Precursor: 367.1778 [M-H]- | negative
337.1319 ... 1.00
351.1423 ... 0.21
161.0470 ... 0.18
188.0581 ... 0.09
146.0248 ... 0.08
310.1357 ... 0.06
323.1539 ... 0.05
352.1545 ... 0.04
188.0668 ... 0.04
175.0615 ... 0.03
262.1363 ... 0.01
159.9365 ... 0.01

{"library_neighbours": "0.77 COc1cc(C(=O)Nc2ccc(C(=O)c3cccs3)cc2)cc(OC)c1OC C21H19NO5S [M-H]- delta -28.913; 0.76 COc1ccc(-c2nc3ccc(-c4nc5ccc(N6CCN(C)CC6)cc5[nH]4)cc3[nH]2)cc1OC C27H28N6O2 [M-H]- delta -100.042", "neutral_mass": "368.1848", "candidate_formulas": "C19H32Cl2F2 (+0.4 ppm), C20H24N4O3 (+0.6 ppm), C19H29ClN2O3 (-4.3 ppm), C12H25FN6O6 (+8.5 ppm), C17H25F5N2O (-9.9 ppm); 58 CHNOPSFCl formulas within 10 ppm", "formula": "C20H24N4O3", "fragments": "352.1545 C19H20N4O3-; 337.1319 C18H17N4O3-; 323.1539 C18H19N4O2-; 188.0581 C10H8N2O2-", "neutral_losses": "CH3 (a methyl radical) to 352.1545", "rdbe": "11", "smiles": "c1(OC)cc2[nH]c(C(=O)N3CCC(c4cc(C)n[nH]4)CC3)cc2cc1OC", "instrument": "Bruker timsTOF Pro 2", "collision_energy": "40 eV", "ccs": "207.3"}
